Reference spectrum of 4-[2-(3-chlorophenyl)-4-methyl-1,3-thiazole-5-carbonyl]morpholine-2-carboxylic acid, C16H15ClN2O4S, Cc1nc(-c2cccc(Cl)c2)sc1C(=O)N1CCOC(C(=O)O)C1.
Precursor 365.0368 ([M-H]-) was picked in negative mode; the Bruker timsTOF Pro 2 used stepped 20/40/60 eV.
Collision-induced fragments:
365.0354(1.00) 207.9988(0.90) 70.9957(0.33) 321.0476(0.25) 251.9892(0.06) 87.0085(0.03)
CCS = 192.9
